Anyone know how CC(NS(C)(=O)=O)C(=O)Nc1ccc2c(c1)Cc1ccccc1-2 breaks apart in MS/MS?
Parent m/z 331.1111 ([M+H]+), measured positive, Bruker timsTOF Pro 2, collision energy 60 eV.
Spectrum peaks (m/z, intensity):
mz <- c(165.0706, 180.0816, 181.0886, 182.0968, 167.0741, 153.0704, 164.0624, 78.9853)
intensity <- c(100, 31, 25, 25, 15, 6, 4, 4)
assignment <- c("C13H9+", "C13H10N+", NA, "C13H12N+", NA, "C12H9+", "C13H8+", "CH3O2S+")
CCS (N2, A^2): 181.1
